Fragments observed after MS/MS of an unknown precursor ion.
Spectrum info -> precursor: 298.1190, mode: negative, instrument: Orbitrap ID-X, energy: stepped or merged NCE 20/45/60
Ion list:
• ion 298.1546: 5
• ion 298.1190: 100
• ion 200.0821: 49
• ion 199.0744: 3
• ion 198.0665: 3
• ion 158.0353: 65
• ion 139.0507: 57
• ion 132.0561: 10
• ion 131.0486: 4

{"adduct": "[M-H]-", "formula": "C16H17N3O3", "smiles": "O=C(Nc1cccc(-c2noc(C3CCCO3)n2)c1)C1CC1"}
